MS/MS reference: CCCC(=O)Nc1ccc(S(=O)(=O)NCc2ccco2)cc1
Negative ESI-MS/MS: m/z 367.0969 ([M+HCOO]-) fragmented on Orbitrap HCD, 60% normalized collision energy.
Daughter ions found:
162.0917:100[C10H12NO-] 197.0018:97[C7H5N2O3S-] 161.0839:72[C10H11NO-] 92.0500:36[C6H6N-] 133.0401:24 177.0788:21 122.0242:19 64.9697:19[HO2S-] 176.0947:18 63.9619:13[O2S-] 321.0905:12[C15H17N2O4S-] 123.0319:10 170.0148:8[C6H6N2O2S-] 44.9977:7 134.0241:6 189.1025:6
